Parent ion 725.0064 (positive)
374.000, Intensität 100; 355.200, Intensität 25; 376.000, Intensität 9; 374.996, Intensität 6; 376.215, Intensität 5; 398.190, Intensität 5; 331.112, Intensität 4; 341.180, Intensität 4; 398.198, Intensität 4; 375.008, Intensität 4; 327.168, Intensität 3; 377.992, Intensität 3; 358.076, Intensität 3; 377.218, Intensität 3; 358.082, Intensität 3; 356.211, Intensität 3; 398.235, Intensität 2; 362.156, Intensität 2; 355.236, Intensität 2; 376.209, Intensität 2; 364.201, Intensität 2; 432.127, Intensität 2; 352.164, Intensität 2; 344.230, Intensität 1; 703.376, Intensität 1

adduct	[2M+Na]+
formula	C13H15Cl2NO4S
instrument	Bruker timsTOF Pro 2
collision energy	20/40/60 eV combined
ccs	259.5
